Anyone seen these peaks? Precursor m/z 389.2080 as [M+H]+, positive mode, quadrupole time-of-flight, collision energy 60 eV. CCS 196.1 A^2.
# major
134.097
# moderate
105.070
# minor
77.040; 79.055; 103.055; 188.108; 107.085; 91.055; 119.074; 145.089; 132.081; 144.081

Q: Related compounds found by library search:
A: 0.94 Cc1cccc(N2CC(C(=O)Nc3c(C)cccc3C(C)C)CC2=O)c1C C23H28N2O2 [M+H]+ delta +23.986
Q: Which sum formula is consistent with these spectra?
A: C21H28N2O5
Q: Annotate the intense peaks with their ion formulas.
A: 188.108 C12H14NO+, 134.097 C9H12N+, 107.085 C8H11+, 105.070 C8H9+, 103.055 C8H7+, 91.055 C7H7+, 77.040 C6H5+
Q: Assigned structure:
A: Cc1cccc(N2CC(C(=O)N(CCC(=O)O)C3CCOCC3)CC2=O)c1C
